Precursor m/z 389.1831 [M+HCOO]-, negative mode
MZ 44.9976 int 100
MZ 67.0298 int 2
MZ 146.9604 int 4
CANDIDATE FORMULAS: C18H24N4O3 (+0.2 ppm), C15H31ClF2N2S (-4.5 ppm), C11H21FN10O2 (+4.6 ppm); 23 CHNOPSFCl formulas within 5 ppm
FORMULA: C18H24N4O3
NAME: 3-{1-[(6-ETHOXYPYRIDIN-3-YL)METHYL]PYRROLIDIN-3-YL}-1-[(FURAN-2-YL)METHYL]UREA
SMILES: CCOc1ccc(CN2CCC(NC(=O)NCc3ccco3)C2)cn1
INSTRUMENT: Orbitrap ID-X
COLLISION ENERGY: 60% (normalized)
